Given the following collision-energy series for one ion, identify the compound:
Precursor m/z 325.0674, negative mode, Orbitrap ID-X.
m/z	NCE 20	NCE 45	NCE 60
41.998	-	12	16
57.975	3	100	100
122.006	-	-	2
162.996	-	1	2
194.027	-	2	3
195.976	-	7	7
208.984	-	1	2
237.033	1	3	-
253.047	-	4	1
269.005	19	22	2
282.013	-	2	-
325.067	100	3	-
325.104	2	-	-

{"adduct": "[M-H]-", "formula": "C14H18N2O3S2", "smiles": "c1(=O)[nH]c(SCCCC)nc2sc(C(=O)OCC)c(C)c12", "name": "ethyl 2-(butylsulfanyl)-5-methyl-4-oxo-3,4-dihydrothieno[2,3-d]pyrimidine-6-carboxylate"}
